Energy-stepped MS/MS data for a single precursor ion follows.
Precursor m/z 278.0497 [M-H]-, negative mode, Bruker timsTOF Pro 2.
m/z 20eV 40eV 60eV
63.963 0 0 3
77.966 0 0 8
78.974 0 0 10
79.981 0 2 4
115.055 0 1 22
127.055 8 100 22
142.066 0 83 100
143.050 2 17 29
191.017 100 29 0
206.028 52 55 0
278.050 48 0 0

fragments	206.028 C10H8NO2S-, 191.017 C10H7O2S-, 127.055 C10H7-
formula	C13H13NO4S
smiles	CC(NS(=O)(=O)c1ccc2ccccc2c1)C(=O)O
name	(2R)-2-(naphthalene-2-sulfonamido)propanoic acid
